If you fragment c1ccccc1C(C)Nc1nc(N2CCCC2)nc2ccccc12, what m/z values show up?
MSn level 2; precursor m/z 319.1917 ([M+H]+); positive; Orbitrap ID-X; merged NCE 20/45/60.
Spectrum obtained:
30-100%: m/z 319.192 [C20H23N4+] 215.129 [C12H15N4+] 105.070 [C8H9+]
5-30%: m/z 213.114 [C12H13N4+] 173.082 [C9H9N4+] 72.081 [C4H10N+]
0-5%: m/z 198.103 [C12H12N3+] 79.054 [C6H7+]
